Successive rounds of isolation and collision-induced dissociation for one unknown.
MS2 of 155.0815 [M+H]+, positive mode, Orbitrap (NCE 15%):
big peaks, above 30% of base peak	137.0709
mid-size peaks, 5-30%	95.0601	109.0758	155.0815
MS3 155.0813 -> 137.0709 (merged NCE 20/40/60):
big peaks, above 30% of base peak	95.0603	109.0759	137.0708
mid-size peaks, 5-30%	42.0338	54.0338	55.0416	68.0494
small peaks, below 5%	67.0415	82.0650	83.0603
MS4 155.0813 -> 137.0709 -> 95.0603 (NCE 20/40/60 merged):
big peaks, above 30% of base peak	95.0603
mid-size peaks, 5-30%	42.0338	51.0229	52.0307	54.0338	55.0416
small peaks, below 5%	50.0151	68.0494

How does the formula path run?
C7H11N2O2+ -(H2O)-> C7H9N2O+ -(C2H2O)-> C5H7N2+
Formula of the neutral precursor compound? C7H10N2O2. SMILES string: Cn1ccc(CCC(=O)O)n1.
